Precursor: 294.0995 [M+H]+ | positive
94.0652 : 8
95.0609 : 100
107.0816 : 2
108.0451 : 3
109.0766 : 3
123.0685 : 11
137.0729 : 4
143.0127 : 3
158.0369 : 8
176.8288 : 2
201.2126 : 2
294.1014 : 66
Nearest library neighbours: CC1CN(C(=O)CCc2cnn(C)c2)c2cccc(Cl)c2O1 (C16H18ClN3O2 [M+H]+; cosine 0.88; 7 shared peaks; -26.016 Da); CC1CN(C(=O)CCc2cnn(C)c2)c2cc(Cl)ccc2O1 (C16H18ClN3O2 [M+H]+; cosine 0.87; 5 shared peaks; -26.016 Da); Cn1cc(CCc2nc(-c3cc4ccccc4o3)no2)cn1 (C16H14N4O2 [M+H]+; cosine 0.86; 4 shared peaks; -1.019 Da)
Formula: C14H16ClN3O2
How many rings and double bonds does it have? 8
Output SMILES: c1(CCC(=O)Nc2ccc(Cl)c(OC)c2)cnn(C)c1
Give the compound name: N-(4-chloro-3-methoxyphenyl)-3-(1-methyl-1H-pyrazol-4-yl)propanamide
MS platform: Bruker timsTOF Pro 2
CE: stepped 20/40/60 eV
Collision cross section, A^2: 252.5
